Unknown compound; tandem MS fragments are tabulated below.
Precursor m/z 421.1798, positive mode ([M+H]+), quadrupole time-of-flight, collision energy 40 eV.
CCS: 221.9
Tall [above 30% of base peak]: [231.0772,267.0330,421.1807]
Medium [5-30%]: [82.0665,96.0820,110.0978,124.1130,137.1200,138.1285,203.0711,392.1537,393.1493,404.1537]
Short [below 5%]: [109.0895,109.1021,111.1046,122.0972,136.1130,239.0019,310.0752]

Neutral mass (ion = [M+H]+): 421.1798 - 1.0073 = 420.1725 Da.
165 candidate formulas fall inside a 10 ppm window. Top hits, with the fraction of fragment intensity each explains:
C19H22F2N6O3 +0.9 ppm, 92%
C17H24F4N6S +1.4 ppm, 93%
C21H28N2O5S +1.5 ppm, 93%
C19H30F2N2O2S2 +2.0 ppm, 93%
Both C21H28N2O5S and C17H24F4N6S annotate the same product ions, yet the formula is C21H28N2O5S (+1.5 ppm, RDBE 9).
Breaking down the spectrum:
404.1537 C21H26NO5S+, loss of ammonia (H3N)
393.1493 C19H25N2O5S+, loss of ethylene (C2H4)
392.1537 C20H26NO5S+, loss of CH3N
267.0330 C12H11O5S+, loss of C9H18N2
203.0711 C12H11O3+, loss of C9H18N2O2S
124.1130 C8H14N+, loss of C13H15NO5S
110.0978 C7H12N+, loss of C14H17NO5S
96.0820 C6H10N+, loss of C15H19NO5S
82.0665 C5H8N+, loss of C16H21NO5S
Annotation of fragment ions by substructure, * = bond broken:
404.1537 *CCC1(CC*)CCN(S(=O)(=O)c2ccc3oc(C(=O)OCC)c(C)c3c2)CC1
393.1493 *OC(=O)c1oc2ccc(S(=O)(=O)N3CCC4(CCNCC4)CC3)cc2c1C
267.0330 *S(=O)(=O)c1ccc2oc(C(=O)OCC)c(C)c2c1
203.0711 *c1ccc2oc(C(=O)OCC)c(C)c2c1
We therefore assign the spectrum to CCOC(=O)c1oc2ccc(S(=O)(=O)N3CCC4(CCNCC4)CC3)cc2c1C, a compound of formula C21H28N2O5S.
